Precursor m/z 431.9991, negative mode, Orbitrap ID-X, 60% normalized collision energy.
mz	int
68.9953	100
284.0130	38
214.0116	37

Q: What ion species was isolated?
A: [M+Cl]-
Q: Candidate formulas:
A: C15H15Cl2F2NO5 (+0.4 ppm), C16H13ClFN3O4S (-0.6 ppm), C16H10ClF6NO2 (-1.8 ppm); 108 CHNOPSFCl formulas within 5 ppm
Q: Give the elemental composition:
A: C16H10ClF6NO2
Q: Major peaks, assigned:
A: 214.0116 C9H3F3NO2-, 68.9953 CF3-
Q: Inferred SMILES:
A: O=C(Nc1ccc(C(O)(C(F)(F)F)C(F)(F)F)cc1)c1ccccc1Cl
